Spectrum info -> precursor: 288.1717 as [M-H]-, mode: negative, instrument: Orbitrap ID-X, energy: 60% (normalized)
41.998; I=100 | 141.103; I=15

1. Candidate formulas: C16H23N3O2 (-0.2 ppm), C9H23N9S (-2.5 ppm), C11H24ClN7 (+2.8 ppm), C13H24FN3O3 (-4.1 ppm), C11H23F4N3O (+4.3 ppm)
2. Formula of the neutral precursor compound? C16H23N3O2
3. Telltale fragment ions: 41.998 = cyanate
4. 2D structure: NC(=O)C(Cc1ccccc1)NC(=O)CCC1CCNC1
